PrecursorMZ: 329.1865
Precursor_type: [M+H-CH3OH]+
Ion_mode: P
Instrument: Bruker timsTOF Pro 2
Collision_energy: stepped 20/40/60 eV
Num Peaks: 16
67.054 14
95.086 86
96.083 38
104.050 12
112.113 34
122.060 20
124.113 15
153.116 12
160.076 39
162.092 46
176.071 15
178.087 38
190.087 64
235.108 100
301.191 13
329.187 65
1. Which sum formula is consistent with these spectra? C20H28N2O4
2. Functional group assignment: amide; lactam; methoxy; benzene ring
3. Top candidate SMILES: COC1C(C)C(NC(=O)COc2ccc(N3CCCC3=O)cc2)C1(C)C
